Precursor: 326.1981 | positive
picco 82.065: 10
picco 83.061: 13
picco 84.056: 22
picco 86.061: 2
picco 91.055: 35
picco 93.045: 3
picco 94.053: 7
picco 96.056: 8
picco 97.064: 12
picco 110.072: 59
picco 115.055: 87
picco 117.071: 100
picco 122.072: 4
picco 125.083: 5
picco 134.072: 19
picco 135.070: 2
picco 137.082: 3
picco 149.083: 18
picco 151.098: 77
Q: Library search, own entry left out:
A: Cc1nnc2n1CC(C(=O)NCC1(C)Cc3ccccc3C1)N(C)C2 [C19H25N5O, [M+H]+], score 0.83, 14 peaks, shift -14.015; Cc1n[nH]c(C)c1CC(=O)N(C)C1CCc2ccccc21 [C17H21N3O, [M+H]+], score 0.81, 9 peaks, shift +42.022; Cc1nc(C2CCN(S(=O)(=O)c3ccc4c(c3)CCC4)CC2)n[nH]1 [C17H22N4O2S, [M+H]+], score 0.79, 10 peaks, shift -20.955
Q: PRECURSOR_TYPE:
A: [M+H]+
Q: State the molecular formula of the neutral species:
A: C18H23N5O
Q: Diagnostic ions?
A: 91.055 = benzyl/tropylium
Q: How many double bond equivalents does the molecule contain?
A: 10
Q: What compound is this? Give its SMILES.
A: Cc1nnc2n1CC(C(=O)N(C)C1Cc3ccccc3C1)N(C)C2
Q: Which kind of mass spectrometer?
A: Bruker timsTOF Pro 2
Q: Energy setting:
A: 60 eV
Q: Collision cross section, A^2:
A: 180.9
